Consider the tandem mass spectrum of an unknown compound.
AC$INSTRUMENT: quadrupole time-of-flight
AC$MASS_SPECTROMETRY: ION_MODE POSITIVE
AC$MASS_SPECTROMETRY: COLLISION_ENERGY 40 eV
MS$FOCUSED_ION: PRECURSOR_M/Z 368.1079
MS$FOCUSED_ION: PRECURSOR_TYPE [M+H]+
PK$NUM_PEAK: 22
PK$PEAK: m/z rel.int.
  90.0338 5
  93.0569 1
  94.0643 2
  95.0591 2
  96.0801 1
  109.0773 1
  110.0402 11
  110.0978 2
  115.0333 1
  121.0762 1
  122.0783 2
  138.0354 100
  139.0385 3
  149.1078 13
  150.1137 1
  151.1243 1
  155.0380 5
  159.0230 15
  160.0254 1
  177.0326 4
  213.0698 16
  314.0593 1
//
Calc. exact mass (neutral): 367.1002. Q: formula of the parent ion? C16H19FN3O4S+. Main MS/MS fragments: 149.1078 C9H13N2+; 138.0354 C7H5FNO+; 110.0402 C6H5FN+. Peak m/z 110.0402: C6H5FN+. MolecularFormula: C16H18FN3O4S. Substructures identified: carboxylic acid; aniline nitrogen; sulfonamide; benzene ring; imidazole; aryl fluoride. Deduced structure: CCc1nc(S(=O)(=O)Nc2ccc(C(=O)O)cc2F)cn1CC1CC1.
